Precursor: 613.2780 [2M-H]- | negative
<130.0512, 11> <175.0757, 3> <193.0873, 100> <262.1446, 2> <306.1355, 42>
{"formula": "C16H21NO5", "fragments": "306.1355 C16H20NO5-; 130.0512 C5H8NO3-", "rdbe": "7", "smiles": "CCOc1ccc(CCC(=O)N2CCOCC2C(=O)O)cc1", "instrument": "Bruker timsTOF Pro 2", "collision_energy": "40 eV", "ccs": "237.1"}
